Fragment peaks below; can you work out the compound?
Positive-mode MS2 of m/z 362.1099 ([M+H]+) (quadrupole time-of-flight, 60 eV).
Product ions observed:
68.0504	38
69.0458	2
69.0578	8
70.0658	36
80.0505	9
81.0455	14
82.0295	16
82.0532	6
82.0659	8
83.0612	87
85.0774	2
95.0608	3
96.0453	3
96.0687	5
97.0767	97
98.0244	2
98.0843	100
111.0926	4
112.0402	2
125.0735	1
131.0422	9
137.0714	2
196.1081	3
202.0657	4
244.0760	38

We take [M+H]+, so the intact neutral weighs 362.1099 - 1.0073 = 361.1026 Da.
Accurate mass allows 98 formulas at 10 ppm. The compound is C13H17F2N5O3S (+1.7 ppm, 7 rings plus double bonds).
Which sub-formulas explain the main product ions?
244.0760 C9H14N3O3S+, loss of C4H4F2N2
98.0843 C5H10N2+, loss of C8H8F2N3O3S
97.0767 C5H9N2+, loss of C8H9F2N3O3S
83.0612 C4H7N2+, loss of C9H11F2N3O3S
68.0504 C4H6N+, loss of C9H12F2N4O3S
Substructures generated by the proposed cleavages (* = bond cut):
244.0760 *CN1CCN(S(=O)(=O)Cc2ccon2)CC1
98.0843 *CN1CCN(*)CC1
97.0767 *CN1CCN(*)CC1
83.0612 *N1CCN(*)CC1
Everything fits 1-{[1-(difluoromethyl)-1H-imidazol-2-yl]methyl}-4-[(1,2-oxazol-3-yl)methanesulfonyl]piperazine, C13H17F2N5O3S, SMILES O=S(=O)(Cc1ccon1)N1CCN(Cc2nccn2C(F)F)CC1.
